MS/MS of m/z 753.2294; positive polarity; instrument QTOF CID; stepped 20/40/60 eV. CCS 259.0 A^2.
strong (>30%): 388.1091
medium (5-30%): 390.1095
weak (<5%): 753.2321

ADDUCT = [2M+Na]+
NEUTRAL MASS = 365.1198
FORMULA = C20H19N3O2S
PRECURSOR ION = C40H38N6NaO4S2+
